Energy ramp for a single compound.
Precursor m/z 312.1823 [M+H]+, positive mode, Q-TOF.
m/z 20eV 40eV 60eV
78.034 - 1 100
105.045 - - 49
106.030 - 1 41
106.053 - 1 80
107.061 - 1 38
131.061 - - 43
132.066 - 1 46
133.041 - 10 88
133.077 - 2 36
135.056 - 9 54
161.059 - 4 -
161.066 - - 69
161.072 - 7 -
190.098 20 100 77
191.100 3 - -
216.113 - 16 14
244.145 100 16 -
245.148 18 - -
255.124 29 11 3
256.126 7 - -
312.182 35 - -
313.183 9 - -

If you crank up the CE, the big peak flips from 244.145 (C14H18N3O+) to 78.034 (C5H4N+).
1. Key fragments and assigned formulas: 255.124 C14H15N4O+, 244.145 C14H18N3O+, 216.113 C12H14N3O+, 190.098 C10H12N3O+, 135.056 C7H7N2O+, 133.077 C8H9N2+, 133.041 C7H5N2O+, 131.061 C8H7N2+
2. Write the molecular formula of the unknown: C17H21N5O
3. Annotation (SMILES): C=CCNC(=O)c1ccc(N2CCC(n3ccnc3)CC2)nc1
